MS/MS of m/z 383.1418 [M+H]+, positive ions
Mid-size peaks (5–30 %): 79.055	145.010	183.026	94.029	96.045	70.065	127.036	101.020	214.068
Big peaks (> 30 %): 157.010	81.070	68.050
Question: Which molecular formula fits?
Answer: C18H20F2N2O5
Question: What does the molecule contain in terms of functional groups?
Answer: carboxylic acid; urea; benzene ring; pyrrolidine; aryl fluoride
Question: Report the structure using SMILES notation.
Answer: O=C(O)C1CCC(NC(=O)N2CC3Oc4c(F)ccc(F)c4OC3C2)CC1
Question: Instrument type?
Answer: Bruker timsTOF Pro 2
Question: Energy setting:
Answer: 60 eV
Question: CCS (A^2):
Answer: 190.2
